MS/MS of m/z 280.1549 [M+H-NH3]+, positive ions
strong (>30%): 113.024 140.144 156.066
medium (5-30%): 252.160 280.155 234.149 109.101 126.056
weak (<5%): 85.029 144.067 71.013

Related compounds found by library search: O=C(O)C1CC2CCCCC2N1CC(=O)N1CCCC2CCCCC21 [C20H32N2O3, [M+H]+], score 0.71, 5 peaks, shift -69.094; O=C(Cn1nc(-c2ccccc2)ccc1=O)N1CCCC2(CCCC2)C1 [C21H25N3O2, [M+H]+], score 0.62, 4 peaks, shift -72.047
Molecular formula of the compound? C15H24N2O4
Product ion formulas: 156.066 C7H10NO3+, 140.144 C9H18N+, 113.024 C5H5O3+
Output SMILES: NC(=O)CN(CCC1CCCCC1)C(=O)C1CC1C(=O)O
Which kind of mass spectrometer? Bruker timsTOF Pro 2
Collision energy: 20/40/60 eV combined
CCS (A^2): 176.2
